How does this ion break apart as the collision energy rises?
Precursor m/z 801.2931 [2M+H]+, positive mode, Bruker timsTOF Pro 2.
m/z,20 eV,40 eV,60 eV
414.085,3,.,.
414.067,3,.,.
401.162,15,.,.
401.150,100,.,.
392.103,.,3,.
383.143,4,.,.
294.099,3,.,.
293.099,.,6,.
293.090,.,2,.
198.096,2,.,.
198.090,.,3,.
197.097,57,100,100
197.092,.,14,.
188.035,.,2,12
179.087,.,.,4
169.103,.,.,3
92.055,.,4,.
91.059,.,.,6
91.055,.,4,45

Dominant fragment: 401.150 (C24H21N2O4+) at low energy, 197.097 (C14H13O+) at high energy.
fragments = 401.150 C24H21N2O4+; 197.097 C14H13O+; 188.035 C10H6NO3+; 91.055 C7H7+
formula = C24H20N2O4
smiles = COc1ccccc1C(NC(=O)c1ccc2c(c1)C(=O)N(C)C2=O)c1ccccc1
